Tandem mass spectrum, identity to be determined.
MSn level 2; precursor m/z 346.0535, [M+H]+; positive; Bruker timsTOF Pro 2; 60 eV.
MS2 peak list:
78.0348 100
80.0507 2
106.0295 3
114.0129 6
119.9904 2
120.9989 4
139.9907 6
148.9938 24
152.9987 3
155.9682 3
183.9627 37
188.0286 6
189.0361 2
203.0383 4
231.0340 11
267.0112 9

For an [M+H]+ ion, the uncharged species has mass 346.0535 - 1.0073 = 345.0462 Da.
Elemental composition C15H12ClN5OS (+3.2 ppm, RDBE 12), picked from 107 formulas within 10 ppm.
Can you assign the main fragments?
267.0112 C10H8ClN4OS+, loss of C5H5N
231.0340 C10H7N4OS+, loss of C5H6ClN
203.0383 C9H7N4S+, loss of C6H6ClNO
188.0286 C9H6N3S+, loss of C6H7ClN2O
183.9627 C7H3ClNOS+, loss of C8H10N4
155.9682 C6H3ClNS+, loss of C9H10N4O
120.9989 C6H3NS+, loss of C9H10ClN4O
114.0129 C3H4N3S+, loss of C12H9ClN2O
78.0348 C5H4N+, loss of C10H9ClN4OS
Pieces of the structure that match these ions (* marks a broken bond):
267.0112 *C(=O)Nc1ccc(Sc2nncn2C)c(Cl)c1
231.0340 *C(=O)Nc1ccc(Sc2nncn2C)c(*)c1
203.0383 *Nc1ccc(Sc2nncn2C)c(*)c1
188.0286 *c1ccc(Sc2nncn2C)c(*)c1
Annotated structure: N-{3-chloro-4-[(4-methyl-4H-1,2,4-triazol-3-yl)sulfanyl]phenyl}pyridine-2-carboxamide (C15H12ClN5OS), c1c(NC(=O)c2ccccn2)ccc(Sc2nncn2C)c1Cl
